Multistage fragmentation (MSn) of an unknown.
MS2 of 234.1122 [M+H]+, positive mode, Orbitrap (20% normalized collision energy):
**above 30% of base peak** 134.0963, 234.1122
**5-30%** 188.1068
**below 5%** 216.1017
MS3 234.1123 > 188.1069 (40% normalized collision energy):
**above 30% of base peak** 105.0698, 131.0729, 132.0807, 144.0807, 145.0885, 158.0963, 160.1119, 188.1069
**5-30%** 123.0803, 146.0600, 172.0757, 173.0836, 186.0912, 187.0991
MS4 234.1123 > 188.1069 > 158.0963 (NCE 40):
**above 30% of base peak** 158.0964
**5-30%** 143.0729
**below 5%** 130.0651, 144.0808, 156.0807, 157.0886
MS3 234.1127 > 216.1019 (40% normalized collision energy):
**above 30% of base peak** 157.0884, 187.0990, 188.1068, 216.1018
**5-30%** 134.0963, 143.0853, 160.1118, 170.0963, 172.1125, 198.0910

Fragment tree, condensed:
C13H16NO3+ -(CH2O2)-> C12H14NO+ -(CH2O)-> C11H12N+
C13H16NO3+ -(H2O)-> C13H14NO2+
formula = C13H15NO3
smiles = Cc1ccc(N2CC(C(=O)O)CC2=O)cc1C
